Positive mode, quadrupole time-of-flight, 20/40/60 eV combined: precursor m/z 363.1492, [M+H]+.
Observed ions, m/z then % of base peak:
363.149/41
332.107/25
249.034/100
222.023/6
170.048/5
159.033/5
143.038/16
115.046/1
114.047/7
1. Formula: C17H22N4O3S
2. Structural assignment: C1(NC)CCCN(C(=O)c2cnn(-c3ccccc3S(C)(=O)=O)c2)C1
